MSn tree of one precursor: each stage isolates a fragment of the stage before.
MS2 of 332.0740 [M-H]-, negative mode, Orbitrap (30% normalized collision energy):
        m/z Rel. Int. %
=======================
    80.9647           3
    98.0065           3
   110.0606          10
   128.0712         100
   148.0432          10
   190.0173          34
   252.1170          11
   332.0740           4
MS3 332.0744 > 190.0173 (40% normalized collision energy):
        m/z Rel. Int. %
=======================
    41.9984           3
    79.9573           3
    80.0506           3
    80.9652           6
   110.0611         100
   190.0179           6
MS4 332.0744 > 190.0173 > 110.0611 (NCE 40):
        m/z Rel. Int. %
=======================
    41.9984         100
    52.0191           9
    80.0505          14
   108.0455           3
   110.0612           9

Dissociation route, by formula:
C12H18N3O4S2- -(C6H10N2S)-> C6H8NO4S- -(O3S)-> C6H8NO-
Question: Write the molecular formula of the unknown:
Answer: C12H19N3O4S2
Question: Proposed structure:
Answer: Cc1csc(C(C)NS(=O)(=O)N2CCCC(C(=O)O)C2)n1
